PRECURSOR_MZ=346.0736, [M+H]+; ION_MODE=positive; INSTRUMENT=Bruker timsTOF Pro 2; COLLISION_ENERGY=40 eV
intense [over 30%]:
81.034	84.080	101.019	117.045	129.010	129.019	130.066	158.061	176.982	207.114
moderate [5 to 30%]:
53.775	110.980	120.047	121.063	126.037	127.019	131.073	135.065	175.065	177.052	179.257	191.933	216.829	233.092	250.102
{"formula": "C12H15F4NO4S", "smiles": "CCC(O)CCNS(=O)(=O)c1c(F)cccc1OC(F)(F)F"}
